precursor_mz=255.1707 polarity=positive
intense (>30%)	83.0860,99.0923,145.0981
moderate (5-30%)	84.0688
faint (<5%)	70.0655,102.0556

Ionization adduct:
[M+H]+
Which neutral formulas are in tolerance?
C13H22N2O3 (+1.5 ppm), C11H24F2N2S (+2.4 ppm), C8H23ClN6O (+4.9 ppm); 8 CHNOPSFCl formulas within 10 ppm
Give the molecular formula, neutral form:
C13H22N2O3
Fragment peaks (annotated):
145.0981 C6H13N2O2+, 99.0923 C5H11N2+, 83.0860 C6H11+
Give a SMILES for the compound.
O=C(O)CN1CCN(C(=O)C2CCCCC2)CC1
Which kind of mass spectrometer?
Bruker timsTOF Pro 2
CE:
40 eV
CCS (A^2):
166.1
